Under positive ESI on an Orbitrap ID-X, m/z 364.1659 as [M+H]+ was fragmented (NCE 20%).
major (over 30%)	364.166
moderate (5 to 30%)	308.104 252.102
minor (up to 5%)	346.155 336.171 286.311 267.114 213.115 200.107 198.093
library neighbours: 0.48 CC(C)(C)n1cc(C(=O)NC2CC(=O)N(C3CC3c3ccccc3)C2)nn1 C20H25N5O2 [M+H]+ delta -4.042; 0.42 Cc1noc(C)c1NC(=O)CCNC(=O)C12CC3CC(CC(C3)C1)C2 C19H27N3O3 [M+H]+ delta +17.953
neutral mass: 363.1583
formula: C21H21N3O3
fragments: 308.104 C17H14N3O3+, 252.102 C16H14NO2+, 213.115 C14H15NO+
name: Austamide
smiles: C1=C2C(=O)N3C=CC(C)(C)C4(CC3C(=O)N2CC1)Nc1ccccc1C4=O
main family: Trichocomaceae
